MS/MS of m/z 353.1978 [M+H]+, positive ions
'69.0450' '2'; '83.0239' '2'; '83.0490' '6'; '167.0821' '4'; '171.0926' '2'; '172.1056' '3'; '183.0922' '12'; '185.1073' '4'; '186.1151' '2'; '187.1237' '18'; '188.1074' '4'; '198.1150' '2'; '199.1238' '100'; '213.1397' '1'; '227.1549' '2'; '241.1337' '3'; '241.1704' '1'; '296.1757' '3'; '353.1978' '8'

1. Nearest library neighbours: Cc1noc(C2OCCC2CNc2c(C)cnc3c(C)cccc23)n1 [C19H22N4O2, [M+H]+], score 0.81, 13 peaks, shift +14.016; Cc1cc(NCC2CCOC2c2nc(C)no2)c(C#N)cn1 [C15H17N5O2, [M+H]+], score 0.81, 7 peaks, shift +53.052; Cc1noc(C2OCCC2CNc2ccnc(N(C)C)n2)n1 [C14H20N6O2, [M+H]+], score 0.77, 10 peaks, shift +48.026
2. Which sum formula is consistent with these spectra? C20H24N4O2
3. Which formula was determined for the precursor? C20H25N4O2+
4. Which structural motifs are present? benzene ring, pyridine
5. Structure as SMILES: N(CC1CCOC1c1nc(C)no1)c1c(CC)c(C)nc2ccccc12
6. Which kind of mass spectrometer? Bruker timsTOF Pro 2
7. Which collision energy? 40 eV
8. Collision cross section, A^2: 185.5
